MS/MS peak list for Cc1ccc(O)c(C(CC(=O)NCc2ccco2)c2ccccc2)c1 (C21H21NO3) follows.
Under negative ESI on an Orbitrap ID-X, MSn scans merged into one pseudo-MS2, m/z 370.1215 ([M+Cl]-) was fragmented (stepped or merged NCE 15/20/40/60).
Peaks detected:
ProductMz: 41.9983 58.0296 66.0347 79.0187 96.0453 107.0501 131.0501 138.0559 159.0449 196.0890 209.0968 211.1124 235.0760 237.0917 334.1445
norm. int.: 0.04 0.12 0.04 0.08 0.38 0.06 0.05 0.10 0.07 0.05 0.29 0.03 0.05 0.15 1.00
ann: [CNO-] [C2H4NO-] [C4H4N-] [C5H3O-] [C5H6NO-] [C7H7O-] [C9H7O-] [C7H8NO2-] [C10H7O2-] - [C15H13O-] [C15H15O-] [C16H11O2-] [C16H13O2-] [C21H20NO3-]
